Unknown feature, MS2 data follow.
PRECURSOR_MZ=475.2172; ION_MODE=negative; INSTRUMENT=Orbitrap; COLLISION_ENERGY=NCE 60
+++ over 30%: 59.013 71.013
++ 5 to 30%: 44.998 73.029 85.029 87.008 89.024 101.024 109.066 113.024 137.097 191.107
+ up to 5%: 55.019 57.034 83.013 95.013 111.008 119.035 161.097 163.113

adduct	[M+HCOO]-
neutral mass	430.2203
fragments	109.066 C7H9O-, 71.013 C3H3O2-, 59.013 C2H3O2-
formula	C21H34O9
class	Terpene glycosides
smiles	CC1=C2CC(O)(C(C)(C)O)C(OC3OC(CO)C(O)C(O)C3O)CC(C)C2CC1=O
reported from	Gardenia jasminoides
